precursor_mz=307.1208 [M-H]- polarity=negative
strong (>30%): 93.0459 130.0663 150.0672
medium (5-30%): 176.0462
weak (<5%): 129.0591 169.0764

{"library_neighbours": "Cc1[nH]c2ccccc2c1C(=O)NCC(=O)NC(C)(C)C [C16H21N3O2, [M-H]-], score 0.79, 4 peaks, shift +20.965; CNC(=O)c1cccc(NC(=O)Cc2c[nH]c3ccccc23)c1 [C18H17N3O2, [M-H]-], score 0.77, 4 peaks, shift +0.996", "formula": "C17H16N4O2", "rdbe": "12", "groups": "amide, benzene ring, pyridine, indole", "smiles": "Cc1[nH]c2ccccc2c1C(=O)NCC(=O)Nc1ccccn1", "name": "2-[(2-methyl-1H-indol-3-yl)formamido]-N-(pyridin-2-yl)acetamide", "instrument": "Bruker timsTOF Pro 2", "collision_energy": "40 eV", "ccs": "177.0"}
